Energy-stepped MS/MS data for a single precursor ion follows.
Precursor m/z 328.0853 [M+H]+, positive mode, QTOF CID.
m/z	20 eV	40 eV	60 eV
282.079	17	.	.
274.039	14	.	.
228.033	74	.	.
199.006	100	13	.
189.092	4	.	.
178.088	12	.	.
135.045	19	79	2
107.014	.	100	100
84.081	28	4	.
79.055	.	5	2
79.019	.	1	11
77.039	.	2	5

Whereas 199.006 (C8H7O4S+) is the most intense fragment under gentle conditions, 107.014 (C6H3O2+) prevails under harsh ones.
FRAGMENTS	282.079 C13H16NO4S+; 274.039 C10H12NO6S+; 228.033 C9H10NO4S+; 199.006 C8H7O4S+; 135.045 C8H7O2+; 107.014 C6H3O2+; 84.081 C5H10N+; 79.019 C5H3O+
FORMULA	C14H17NO6S
SMILES	O=C(O)CN(C1CCC1)S(=O)(=O)c1cccc2c1OCCO2
NAME	2-(N-cyclobutyl-2,3-dihydro-1,4-benzodioxine-5-sulfonamido)acetic acid
